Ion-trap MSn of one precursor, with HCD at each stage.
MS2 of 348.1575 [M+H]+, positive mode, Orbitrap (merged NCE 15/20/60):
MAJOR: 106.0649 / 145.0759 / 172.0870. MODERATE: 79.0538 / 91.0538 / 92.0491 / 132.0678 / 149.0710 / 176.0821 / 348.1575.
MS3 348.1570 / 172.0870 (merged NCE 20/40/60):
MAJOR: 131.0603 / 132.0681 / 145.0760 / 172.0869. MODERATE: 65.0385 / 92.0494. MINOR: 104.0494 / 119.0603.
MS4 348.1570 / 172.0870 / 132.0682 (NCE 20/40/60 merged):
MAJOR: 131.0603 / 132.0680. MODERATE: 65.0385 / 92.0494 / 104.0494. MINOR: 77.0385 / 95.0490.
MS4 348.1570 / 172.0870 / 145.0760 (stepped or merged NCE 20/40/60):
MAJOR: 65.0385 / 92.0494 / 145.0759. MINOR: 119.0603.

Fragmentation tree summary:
C18H18N7O+, minus C8H8N4O gives C10H10N3+, minus C2H2N gives C8H8N2+
C18H18N7O+, minus C8H8N4O gives C10H10N3+, minus CHN gives C9H9N2+
Composition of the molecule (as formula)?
C18H17N7O
Tentative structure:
O=C(NCCc1nc2ccccc2[nH]1)C(c1ccccc1)n1cnnn1
